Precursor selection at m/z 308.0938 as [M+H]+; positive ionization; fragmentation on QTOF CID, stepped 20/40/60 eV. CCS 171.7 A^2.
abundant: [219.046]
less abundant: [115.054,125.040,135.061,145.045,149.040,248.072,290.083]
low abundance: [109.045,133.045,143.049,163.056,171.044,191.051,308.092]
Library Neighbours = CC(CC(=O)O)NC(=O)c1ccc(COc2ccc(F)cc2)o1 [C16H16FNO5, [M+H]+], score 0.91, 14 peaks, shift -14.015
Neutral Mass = 307.0856
Formula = C15H14FNO5
Diagnostic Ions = 109.045 = fluorobenzyl
Rdbe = 9
Groups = carboxylic acid, amide, benzene ring, furan, aryl fluoride
Smiles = c1cc(OCc2ccc(C(=O)NCCC(=O)O)o2)ccc1F
